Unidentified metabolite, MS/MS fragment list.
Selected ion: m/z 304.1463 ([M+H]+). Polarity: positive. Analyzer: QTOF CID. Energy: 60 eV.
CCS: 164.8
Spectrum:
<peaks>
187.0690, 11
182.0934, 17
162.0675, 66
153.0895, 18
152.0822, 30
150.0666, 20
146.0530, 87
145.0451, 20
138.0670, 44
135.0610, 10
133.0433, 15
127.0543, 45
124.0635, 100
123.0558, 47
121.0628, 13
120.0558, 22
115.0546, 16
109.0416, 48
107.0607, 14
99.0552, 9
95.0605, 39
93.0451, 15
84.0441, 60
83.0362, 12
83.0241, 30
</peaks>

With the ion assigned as [M+H]+, the free molecule has mass 304.1463 - 1.0073 = 303.1390.
Q: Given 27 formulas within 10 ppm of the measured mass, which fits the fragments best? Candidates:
C13H19F2N3O3 -1.4 ppm, 61%
C16H18FN3O2 +2.4 ppm, 71%
C9H15F2N9O +7.5 ppm, 65%
C11H21N5O3S +8.3 ppm, 56%
Of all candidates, C16H18FN3O2 explains the product ions best (+2.4 ppm, RDBE 9).
Candidate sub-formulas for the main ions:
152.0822 C7H10N3O+, loss of C9H9FO
146.0530 C10H7F+, loss of C6H12N3O2
127.0543 C10H7+, loss of C6H12FN3O2
124.0635 C6H8N2O+, loss of C10H11FNO
123.0558 C6H7N2O+, loss of C10H12FNO
95.0605 C5H7N2+, loss of C11H12FNO2
84.0441 C4H6NO+, loss of C12H13FN2O
Fragmentation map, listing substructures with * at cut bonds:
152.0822 *CN(*)c1nc(C)cc(OC)n1
124.0635 *c1nc(C)cc(OC)n1
123.0558 *c1nc(C)cc(OC)n1
95.0605 *c1cc(C)nc(*)n1
The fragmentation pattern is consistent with COc1cc(C)nc(N2CC(O)CC2c2ccc(F)cc2)n1, formula C16H18FN3O2.
